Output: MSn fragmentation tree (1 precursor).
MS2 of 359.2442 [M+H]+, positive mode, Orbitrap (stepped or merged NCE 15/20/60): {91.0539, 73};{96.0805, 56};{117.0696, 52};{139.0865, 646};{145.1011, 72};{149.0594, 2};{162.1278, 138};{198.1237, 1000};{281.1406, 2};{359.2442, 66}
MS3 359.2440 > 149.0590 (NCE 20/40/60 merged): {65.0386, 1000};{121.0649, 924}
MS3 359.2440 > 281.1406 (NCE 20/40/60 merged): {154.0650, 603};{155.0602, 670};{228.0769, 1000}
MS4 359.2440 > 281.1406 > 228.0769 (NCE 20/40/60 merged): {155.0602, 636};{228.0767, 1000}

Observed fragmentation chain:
C20H31N4O2+ -(C4H14O)-> C16H17N4O+
FORMULA	C20H30N4O2
SMILES	C(=O)(CN1CCC(NC(=O)N2CCC(c3ccccc3)CC2)CC1)NC
